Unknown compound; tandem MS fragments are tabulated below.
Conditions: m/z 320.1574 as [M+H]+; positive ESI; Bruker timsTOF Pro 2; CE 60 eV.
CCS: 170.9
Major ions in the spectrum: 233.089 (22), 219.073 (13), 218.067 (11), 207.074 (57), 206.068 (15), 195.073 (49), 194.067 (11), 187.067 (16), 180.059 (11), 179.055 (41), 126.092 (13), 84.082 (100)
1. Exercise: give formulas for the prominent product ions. 207.074 C11H9F2N2+; 195.073 C10H9F2N2+; 84.082 C5H10N+
2. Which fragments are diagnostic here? 84.082 = tetrahydropyridinium (piperidine type)
3. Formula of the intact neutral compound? C17H19F2N3O
4. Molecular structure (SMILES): CC(=O)NC1CCCN(c2cc(C)nc3c(F)c(F)ccc23)C1
5. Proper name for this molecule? N-[1-(7,8-difluoro-2-methylquinolin-4-yl)piperidin-3-yl]acetamide
